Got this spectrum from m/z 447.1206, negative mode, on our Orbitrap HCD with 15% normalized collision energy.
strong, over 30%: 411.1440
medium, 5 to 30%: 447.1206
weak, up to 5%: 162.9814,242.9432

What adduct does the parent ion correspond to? [M+Cl]-. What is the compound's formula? C22H19F3N4O. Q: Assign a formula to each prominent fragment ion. 411.1440 C22H18F3N4O-. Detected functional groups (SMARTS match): amide; benzene ring; piperidine; pyrimidine; aryl fluoride. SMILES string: O=C(Nc1cc(F)cc(F)c1)C1CCCN(c2ccnc(-c3ccc(F)cc3)n2)C1.
